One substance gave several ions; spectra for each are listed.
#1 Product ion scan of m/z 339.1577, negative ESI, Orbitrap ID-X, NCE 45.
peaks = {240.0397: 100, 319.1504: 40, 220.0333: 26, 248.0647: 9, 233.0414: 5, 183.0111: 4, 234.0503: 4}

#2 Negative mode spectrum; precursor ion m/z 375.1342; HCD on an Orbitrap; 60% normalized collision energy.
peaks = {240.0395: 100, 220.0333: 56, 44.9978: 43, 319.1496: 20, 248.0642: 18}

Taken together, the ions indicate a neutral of 340.1650 from 339.1577 as [M-H]-, 340.1648 from 375.1342 as [M+Cl]-.
{"formula": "C19H23F3O2", "fragments": "from the [M-H]- precursor, 319.1504 C19H21F2O2-; 234.0503 C13H8F2O2-", "smiles": "CCCCCCCCC=C1C=C(C(F)(F)F)c2cc(O)c(O)cc21", "name": "(E/Z)-E64FC26"}
